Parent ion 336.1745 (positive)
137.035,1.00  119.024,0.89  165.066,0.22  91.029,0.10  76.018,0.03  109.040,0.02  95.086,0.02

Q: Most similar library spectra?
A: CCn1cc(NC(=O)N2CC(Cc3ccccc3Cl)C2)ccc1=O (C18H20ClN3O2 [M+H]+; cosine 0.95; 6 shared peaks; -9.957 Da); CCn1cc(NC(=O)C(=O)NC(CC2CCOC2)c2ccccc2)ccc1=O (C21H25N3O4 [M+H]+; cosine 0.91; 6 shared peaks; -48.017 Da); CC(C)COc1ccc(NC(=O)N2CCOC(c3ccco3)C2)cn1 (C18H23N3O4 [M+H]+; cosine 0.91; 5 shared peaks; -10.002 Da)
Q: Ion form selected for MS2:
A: [M+H]+
Q: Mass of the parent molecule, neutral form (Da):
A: 335.1667
Q: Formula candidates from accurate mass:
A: C17H25N3O2S (+1.4 ppm), C15H30NO3PS (-3.5 ppm), C9H24ClF2N7O2 (+7.2 ppm), C11H25ClF3N5O (-8.2 ppm); 35 CHNOPSFCl formulas within 10 ppm
Q: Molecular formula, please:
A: C17H25N3O2S
Q: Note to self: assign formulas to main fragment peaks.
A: 165.066 C8H9N2O2+; 137.035 C6H5N2O2+; 119.024 C6H3N2O+
Q: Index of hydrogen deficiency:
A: 7
Q: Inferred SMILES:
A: CCn1cc(NC(=O)N2CCSC3(CCCCC3)C2)ccc1=O
Q: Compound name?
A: N-(1-ethyl-6-oxo-1,6-dihydropyridin-3-yl)-1-thia-4-azaspiro[5.5]undecane-4-carboxamide
Q: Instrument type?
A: Bruker timsTOF Pro 2
Q: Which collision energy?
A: 60 eV
Q: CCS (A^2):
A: 187.7
